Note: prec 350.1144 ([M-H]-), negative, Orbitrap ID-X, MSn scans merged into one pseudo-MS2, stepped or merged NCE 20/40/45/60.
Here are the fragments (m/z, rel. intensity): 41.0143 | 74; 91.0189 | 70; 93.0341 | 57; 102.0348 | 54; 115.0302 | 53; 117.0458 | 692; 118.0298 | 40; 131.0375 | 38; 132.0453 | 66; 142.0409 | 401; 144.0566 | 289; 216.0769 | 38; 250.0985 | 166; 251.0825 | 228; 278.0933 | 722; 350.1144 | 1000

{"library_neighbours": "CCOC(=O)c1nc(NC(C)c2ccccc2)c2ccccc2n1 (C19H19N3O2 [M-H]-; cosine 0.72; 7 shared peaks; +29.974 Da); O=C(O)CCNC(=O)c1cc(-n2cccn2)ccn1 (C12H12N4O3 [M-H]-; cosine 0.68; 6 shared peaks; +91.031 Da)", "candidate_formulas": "C19H17N3O4 (-0.7 ppm), C13H22ClF4NO3 (-2.2 ppm), C8H20ClF2N7O4 (-4.7 ppm); 36 CHNOPSFCl formulas within 5 ppm", "formula": "C19H17N3O4", "fragments": "278.0933 C16H12N3O2-, 250.0985 C15H12N3O-, 144.0566 C8H6N3-, 142.0409 C8H4N3-, 91.0189 C6H3O-", "name": "ETHYL 4-{[(2H-1,3-BENZODIOXOL-5-YL)METHYL]AMINO}QUINAZOLINE-2-CARBOXYLATE", "smiles": "c1ccc2c(NCc3ccc4c(c3)OCO4)nc(C(=O)OCC)nc2c1"}
